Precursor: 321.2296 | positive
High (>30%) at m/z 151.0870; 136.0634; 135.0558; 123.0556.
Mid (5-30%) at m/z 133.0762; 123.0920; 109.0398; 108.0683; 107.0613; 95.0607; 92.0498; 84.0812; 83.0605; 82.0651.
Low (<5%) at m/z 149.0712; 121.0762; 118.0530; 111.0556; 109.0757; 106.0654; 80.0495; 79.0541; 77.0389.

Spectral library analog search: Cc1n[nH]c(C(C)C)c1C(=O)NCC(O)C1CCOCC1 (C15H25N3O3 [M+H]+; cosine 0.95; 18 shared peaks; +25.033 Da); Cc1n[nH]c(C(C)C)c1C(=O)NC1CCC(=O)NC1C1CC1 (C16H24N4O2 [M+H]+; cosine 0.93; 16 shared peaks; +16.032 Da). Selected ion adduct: [M+H]+. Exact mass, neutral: 320.2212. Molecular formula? C17H28N4O2. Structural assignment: Cc1n[nH]c(C(C)C)c1C(=O)N1CCC(N2CCOCC2)C1C. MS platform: Bruker timsTOF Pro 2. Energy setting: 60 eV. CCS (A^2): 175.7.
